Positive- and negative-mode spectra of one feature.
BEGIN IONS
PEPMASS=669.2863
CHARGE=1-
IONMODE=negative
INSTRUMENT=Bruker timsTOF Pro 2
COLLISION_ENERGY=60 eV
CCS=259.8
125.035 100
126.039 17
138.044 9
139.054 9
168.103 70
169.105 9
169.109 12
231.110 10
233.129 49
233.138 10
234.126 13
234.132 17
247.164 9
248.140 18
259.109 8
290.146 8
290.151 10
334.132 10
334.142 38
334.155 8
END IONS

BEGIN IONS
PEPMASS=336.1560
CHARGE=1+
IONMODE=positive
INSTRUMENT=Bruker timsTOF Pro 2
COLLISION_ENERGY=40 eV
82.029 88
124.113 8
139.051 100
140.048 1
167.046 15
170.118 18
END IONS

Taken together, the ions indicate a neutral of 335.1468 from 669.2863 as [2M-H]-; 335.1487 from 336.1560 as [M+H]+.
1. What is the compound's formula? C16H21N3O5
2. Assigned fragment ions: from the [2M-H]- precursor, 334.142 C16H20N3O5-, 248.140 C13H18N3O2-, 234.126 C12H16N3O2-, 168.103 C9H14NO2-, 125.035 C5H5N2O2-
3. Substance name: 1-[2-(3-methyl-2,4-dioxo-1,2,3,4-tetrahydropyrimidin-1-yl)acetyl]-octahydro-1H-indole-2-carboxylic acid
4. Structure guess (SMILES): Cn1c(=O)ccn(CC(=O)N2C(C(=O)O)CC3CCCCC32)c1=O
